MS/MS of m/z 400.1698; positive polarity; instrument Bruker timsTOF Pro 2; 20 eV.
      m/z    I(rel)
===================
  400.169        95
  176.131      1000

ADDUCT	[M+H]+
FORMULA	C21H25N3O3S
FRAGMENTS	176.131 C11H16N2+
GROUPS	lactam, aniline nitrogen, sulfonamide, benzene ring
SMILES	O=S(=O)(c1ccc2c(c1)C(C)(C)C(=O)N2)N1CC(C)CN(C)c2ccccc21
